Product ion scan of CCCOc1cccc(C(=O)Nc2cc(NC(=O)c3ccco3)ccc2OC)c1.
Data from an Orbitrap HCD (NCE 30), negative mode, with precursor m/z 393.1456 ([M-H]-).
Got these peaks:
peaks <- data.frame(m_z = c(378.121, 393.145, 361.118, 243.040),
  y = c(999, 352, 92, 72))
